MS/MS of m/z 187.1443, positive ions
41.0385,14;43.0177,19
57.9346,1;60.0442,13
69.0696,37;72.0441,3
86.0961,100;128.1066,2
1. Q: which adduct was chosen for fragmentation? [M+H]+
2. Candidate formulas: C9H18N2O2 (+1.1 ppm)
3. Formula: C9H18N2O2
4. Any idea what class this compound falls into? Organic acids and derivatives > Carboxylic acids and derivatives > Carboxylic acid derivatives
5. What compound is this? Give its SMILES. CC(=O)NCCCCCNC(C)=O
6. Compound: N-(5-acetamidopentyl)acetamide
7. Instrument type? Orbitrap ID-X
8. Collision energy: NCE 60%
